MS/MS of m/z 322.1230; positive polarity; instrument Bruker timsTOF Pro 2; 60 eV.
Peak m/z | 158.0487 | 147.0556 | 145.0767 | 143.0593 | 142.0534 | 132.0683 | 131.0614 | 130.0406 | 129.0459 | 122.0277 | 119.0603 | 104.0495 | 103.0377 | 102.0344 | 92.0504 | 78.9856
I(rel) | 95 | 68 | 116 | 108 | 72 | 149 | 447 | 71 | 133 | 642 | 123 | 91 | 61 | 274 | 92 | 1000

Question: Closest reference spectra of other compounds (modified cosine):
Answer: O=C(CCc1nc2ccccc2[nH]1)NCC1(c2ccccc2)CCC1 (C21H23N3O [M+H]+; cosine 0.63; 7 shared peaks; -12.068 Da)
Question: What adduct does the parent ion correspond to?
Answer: [M+H]+
Question: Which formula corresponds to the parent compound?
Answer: C15H19N3O3S
Question: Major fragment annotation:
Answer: 131.0614 C8H7N2+; 122.0277 C3H8NO2S+; 78.9856 CH3O2S+
Question: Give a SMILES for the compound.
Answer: C1(N(C(=O)CN(C)S(C)(=O)=O)c2cccc(C#N)c2)CCC1
Question: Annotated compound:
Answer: N-(3-cyanophenyl)-N-cyclobutyl-2-(N-methylmethanesulfonamido)acetamide
